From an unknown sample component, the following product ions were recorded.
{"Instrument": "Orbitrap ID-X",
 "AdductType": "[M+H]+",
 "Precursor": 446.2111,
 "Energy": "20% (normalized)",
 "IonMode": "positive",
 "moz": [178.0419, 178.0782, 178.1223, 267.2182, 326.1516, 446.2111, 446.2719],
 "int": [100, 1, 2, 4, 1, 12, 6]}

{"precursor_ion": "C23H32N3O4S+", "formula": "C23H31N3O4S", "groups": "amide, tertiary amine, sulfonamide, benzene ring, morpholine", "smiles": "C1CN(CCCNS(=O)(=O)c2ccc(NC(=O)C(C)C)cc2)CC(c2ccccc2)O1"}
